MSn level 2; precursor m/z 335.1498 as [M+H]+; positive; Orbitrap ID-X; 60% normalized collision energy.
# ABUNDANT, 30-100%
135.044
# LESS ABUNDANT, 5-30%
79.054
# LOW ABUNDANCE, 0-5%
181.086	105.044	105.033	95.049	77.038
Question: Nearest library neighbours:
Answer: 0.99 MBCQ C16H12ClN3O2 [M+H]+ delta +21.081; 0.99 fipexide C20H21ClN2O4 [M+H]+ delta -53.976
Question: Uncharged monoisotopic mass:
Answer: 334.1430
Question: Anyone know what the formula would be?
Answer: C19H18N4O2
Question: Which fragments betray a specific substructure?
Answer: 135.044 = methylenedioxybenzyl or methoxybenzoyl
Question: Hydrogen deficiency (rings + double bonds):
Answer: 13
Question: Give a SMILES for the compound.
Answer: Cc1ccc(-c2nnc(C)c(NCc3ccc4c(c3)OCO4)n2)cc1
Question: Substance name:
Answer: N-[(2H-1,3-BENZODIOXOL-5-YL)METHYL]-6-METHYL-3-(4-METHYLPHENYL)-1,2,4-TRIAZIN-5-AMINE
